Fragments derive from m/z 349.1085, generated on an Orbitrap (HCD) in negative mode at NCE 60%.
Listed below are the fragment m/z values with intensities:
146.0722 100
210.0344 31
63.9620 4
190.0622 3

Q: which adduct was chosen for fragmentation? [M-H]-. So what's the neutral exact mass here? 350.1161. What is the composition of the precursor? C14H17N6O3S-. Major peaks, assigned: 210.0344 C8H8N3O2S-, 146.0722 C8H8N3-, 63.9620 O2S-. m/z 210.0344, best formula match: C8H8N3O2S-. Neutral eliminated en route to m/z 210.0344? C6H9N3O. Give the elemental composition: C14H18N6O3S. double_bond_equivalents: 9. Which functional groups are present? methoxy, sulfonamide, pyridine, pyrazole. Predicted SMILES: n1cc(NS(=O)(=O)c2cnc3c(c2)c(C)nn3C)cn1CCOC.
